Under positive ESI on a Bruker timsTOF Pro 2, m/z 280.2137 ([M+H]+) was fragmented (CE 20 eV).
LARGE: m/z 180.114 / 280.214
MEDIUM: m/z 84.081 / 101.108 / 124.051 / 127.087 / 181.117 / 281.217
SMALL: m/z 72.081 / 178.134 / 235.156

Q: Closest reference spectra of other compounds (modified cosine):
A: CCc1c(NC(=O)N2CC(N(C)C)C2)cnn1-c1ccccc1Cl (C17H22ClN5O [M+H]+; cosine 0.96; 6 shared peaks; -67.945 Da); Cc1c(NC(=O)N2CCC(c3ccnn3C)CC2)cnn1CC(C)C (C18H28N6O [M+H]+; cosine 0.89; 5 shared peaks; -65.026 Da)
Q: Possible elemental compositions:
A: C14H25N5O (+1.8 ppm), C11H26FN5O2 (-2.3 ppm), C12H30N3O2P (-4.1 ppm), C13H30ClN3O (-4.7 ppm); 5 CHNOPSFCl formulas within 10 ppm
Q: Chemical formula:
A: C14H25N5O
Q: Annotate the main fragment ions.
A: 235.156 C12H19N4O+; 180.114 C9H14N3O+; 127.087 C6H11N2O+; 124.051 C5H6N3O+; 101.108 C5H13N2+; 84.081 C5H10N+
Q: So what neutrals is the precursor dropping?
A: C2H7N (dimethylamine or ethylamine) to 235.156
Q: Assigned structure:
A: CCCCn1ncc(NC(=O)N2CC(N(C)C)C2)c1C
